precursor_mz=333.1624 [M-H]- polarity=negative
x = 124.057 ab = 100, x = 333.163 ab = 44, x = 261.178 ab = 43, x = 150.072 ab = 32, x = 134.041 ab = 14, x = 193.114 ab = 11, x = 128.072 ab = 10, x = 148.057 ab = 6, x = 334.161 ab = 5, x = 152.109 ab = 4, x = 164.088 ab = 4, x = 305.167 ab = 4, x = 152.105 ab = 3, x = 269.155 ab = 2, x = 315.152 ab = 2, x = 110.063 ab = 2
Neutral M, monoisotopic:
334.1693
Formulas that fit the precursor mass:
C18H23FN2O3 (+1.2 ppm), C21H22N2O2 (+4.6 ppm), C18H26ClF3 (+6.5 ppm), C10H24F2N4O6 (+9.8 ppm); 38 CHNOPSFCl formulas within 10 ppm
Which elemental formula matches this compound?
C18H23FN2O3
In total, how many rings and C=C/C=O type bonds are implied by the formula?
8
Structure, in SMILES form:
Cc1cc(F)ccc1N1CCCC(N2CCCC(C(=O)O)C2)C1=O
Compound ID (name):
1'-(4-fluoro-2-methylphenyl)-2'-oxo-[1,3'-bipiperidine]-3-carboxylic acid
Which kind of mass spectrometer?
Bruker timsTOF Pro 2
Collision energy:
40 eV
Collision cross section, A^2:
179.1
